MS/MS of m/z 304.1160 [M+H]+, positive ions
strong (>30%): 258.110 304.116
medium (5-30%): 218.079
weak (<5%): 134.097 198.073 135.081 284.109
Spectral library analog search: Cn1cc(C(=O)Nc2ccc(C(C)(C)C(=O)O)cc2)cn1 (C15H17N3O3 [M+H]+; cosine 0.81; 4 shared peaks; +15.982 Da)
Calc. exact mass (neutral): 303.1082
Determine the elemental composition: C14H16F3NO3
Precursor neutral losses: CH2O2 (formic acid (or H2O + CO)) to 258.110
What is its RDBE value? 6
Substructures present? carboxylic acid, amide, benzene ring, trifluoromethyl
Structure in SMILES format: CC(C)(C(=O)O)c1ccc(NC(=O)CCC(F)(F)F)cc1
Instrument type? Bruker timsTOF Pro 2
Energy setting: 20 eV
Collision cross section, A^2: 170.5
